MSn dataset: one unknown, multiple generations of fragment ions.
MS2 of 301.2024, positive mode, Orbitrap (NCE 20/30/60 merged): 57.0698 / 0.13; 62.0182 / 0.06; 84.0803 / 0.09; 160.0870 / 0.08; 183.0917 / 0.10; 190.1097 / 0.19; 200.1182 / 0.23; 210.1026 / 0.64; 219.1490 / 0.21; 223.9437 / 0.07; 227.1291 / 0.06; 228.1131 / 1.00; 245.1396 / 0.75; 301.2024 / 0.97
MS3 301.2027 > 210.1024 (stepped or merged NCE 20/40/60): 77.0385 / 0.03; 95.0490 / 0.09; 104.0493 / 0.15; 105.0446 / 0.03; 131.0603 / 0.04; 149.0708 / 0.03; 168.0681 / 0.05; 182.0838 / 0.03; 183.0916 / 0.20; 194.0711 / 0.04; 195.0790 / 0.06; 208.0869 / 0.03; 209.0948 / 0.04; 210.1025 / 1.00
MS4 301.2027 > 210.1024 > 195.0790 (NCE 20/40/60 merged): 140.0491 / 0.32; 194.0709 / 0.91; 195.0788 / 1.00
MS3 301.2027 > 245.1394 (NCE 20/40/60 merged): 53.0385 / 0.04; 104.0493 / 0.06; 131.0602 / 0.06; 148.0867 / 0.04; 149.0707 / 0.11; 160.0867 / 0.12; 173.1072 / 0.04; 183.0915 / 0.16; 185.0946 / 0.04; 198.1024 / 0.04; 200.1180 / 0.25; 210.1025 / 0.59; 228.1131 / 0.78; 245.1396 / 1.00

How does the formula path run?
C17H25N4O+ -(C4H13NO)-> C13H12N3+ -(CH3)-> C12H9N3+
C17H25N4O+ -(C4H8)-> C13H17N4O+
1. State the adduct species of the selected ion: [M+H]+
2. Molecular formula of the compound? C17H24N4O
3. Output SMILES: Cc1cc(C)c(C#N)c(N2CCC(C(=O)NC(C)(C)C)C2)n1
